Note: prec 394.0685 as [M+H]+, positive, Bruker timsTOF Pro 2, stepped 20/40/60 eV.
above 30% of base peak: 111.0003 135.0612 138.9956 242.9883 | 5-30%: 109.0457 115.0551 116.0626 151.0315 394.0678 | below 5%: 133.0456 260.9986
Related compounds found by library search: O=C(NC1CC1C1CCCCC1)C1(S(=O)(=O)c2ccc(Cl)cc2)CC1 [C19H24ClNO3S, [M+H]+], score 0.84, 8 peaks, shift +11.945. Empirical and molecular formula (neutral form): C19H17ClFNO3S. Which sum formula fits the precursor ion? C19H18ClFNO3S+. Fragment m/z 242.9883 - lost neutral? C9H10FN. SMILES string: O=C(NC1CC1c1ccc(F)cc1)C1(S(=O)(=O)c2ccc(Cl)cc2)CC1.
